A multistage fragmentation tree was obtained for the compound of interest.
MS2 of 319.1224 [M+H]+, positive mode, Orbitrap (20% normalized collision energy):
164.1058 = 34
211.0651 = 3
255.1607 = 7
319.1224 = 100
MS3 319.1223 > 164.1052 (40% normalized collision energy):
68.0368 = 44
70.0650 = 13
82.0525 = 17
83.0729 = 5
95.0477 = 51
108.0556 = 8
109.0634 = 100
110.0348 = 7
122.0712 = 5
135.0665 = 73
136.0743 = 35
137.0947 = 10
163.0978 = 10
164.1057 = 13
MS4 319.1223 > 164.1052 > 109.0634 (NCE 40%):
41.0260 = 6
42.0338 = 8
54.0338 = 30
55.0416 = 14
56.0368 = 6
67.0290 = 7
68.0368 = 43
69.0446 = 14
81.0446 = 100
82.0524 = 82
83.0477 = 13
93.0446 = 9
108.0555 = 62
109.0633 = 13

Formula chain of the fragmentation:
C15H19N4O2S+ -(C7H7O2S)-> C8H12N4+ -(C3H5N)-> C5H7N3+
1. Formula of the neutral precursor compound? C15H18N4O2S
2. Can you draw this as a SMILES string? O=S(=O)(Cc1ccccc1)Nc1cnc(N2CCCC2)nc1
